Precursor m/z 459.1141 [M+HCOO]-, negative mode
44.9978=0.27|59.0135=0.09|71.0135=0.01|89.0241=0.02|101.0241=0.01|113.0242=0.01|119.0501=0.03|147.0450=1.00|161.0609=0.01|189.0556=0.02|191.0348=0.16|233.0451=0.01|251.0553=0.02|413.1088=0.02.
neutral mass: 414.1162
candidate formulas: C18H22O11 (-0.8 ppm), C23H15F5N2 (+0.9 ppm), C16H22ClF3N2O5 (-2.5 ppm), C13H21F6N2O4P (+3.8 ppm); 103 CHNOPSFCl formulas within 5 ppm
formula: C18H22O11
class: Carbohydrates and carbohydrate conjugates
np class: Terpenoids; Monoterpenoids
name: Asperuloside
smiles: CC(=O)OCC1=CC2OC(=O)C3=COC(OC4OC(CO)C(O)C(O)C4O)C1C32
reported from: Morinda citrifolia, Paederia scandens, Paederia foetida and others
instrument: Orbitrap ID-X
collision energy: NCE 30%
